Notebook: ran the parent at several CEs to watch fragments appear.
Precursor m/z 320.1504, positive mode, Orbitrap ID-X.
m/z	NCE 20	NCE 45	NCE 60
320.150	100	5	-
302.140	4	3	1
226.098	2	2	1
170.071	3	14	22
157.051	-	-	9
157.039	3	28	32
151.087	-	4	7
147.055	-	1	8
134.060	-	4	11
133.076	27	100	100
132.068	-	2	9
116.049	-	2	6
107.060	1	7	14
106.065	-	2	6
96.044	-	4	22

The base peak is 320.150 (C18H18N5O+) when the collision energy is low and 133.076 (C8H9N2+) when it is high.
Ionization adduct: [M+H]+. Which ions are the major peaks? 170.071 C10H8N3+, 157.039 C9H5N2O+, 133.076 C8H9N2+, 107.060 C6H7N2+, 96.044 C5H6NO+. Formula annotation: C18H17N5O. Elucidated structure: c1(N2CC(N(C)C(=O)c3ccc4nccnc4c3)C2)ccccn1.
